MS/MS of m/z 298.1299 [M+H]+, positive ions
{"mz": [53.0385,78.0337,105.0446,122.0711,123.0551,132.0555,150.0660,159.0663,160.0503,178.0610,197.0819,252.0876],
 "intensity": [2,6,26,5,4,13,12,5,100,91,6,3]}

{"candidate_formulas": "C15H15N5O2 (+0.2 ppm), C11H20FNO7 (+0.8 ppm), C12H16FN5O3 (-3.7 ppm); 13 CHNOPSFCl formulas within 5 ppm", "formula": "C15H15N5O2", "fragments": "160.0503 C8H6N3O+; 159.0663 C8H7N4+; 132.0555 C7H6N3+; 123.0551 C6H7N2O+; 105.0446 C6H5N2+; 78.0337 C5H4N+", "smiles": "CCOc1ncccc1NC(=O)c1cnn2ccc(C)nc12", "instrument": "Orbitrap ID-X", "collision_energy": "NCE 60%"}
